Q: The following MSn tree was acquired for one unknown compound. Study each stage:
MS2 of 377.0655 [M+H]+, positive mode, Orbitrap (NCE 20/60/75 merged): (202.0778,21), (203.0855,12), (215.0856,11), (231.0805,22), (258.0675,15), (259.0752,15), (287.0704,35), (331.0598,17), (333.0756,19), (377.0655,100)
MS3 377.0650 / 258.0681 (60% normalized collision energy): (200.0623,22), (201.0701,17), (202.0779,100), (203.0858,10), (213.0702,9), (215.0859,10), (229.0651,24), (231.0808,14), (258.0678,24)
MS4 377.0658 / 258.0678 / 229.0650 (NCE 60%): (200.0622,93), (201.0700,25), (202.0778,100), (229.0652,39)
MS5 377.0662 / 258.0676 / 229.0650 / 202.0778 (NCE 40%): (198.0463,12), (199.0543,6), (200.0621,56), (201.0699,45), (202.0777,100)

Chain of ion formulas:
C21H13O7+, minus C3H3O5 gives C18H10O2+, minus CHO gives C17H9O+
Formula: C21H12O7
Smiles: O=C(O)c1ccc2c(c1)C1(OC2=O)c2ccc(O)cc2Oc2cc(O)ccc21
Name: 6-Carboxyfluorescein
